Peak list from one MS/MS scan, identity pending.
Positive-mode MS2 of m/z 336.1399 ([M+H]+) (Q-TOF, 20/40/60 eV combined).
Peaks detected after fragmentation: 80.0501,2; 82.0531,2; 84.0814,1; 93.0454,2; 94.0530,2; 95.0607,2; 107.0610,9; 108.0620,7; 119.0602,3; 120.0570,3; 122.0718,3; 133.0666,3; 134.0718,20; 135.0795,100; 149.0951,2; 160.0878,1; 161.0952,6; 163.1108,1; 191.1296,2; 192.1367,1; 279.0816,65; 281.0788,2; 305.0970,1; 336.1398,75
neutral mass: 335.1313
fragments: 279.0816 C13H13ClFN4+; 161.0952 C9H11N3+; 135.0795 C7H9N3+; 134.0718 C7H8N3+; 122.0718 C6H8N3+
formula: C16H19ClFN5
rdbe: 9
smiles: CN1CCN(c2ncc(CNc3ccc(Cl)c(F)c3)cn2)CC1
name: 4-chloro-3-fluoro-N-{[2-(4-methylpiperazin-1-yl)pyrimidin-5-yl]methyl}aniline
